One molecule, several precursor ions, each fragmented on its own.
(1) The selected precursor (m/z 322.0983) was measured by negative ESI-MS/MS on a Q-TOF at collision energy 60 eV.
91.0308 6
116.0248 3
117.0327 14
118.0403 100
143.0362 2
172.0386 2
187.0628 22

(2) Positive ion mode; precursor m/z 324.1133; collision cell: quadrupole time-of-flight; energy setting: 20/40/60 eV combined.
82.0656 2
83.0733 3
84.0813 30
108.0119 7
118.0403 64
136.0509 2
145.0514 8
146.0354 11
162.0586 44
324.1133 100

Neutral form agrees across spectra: 323.1056 from 322.0983 as [M-H]-; 323.1060 from 324.1133 as [M+H]+.
FORMULA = C13H17N5O3S
FRAGMENTS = from the [M-H]- precursor, 187.0628 C9H7N4O-, 118.0403 C6H4N3-
SMILES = CS(=O)(=O)N1CCCC(NC(=O)c2ccc3nc[nH]c3n2)C1
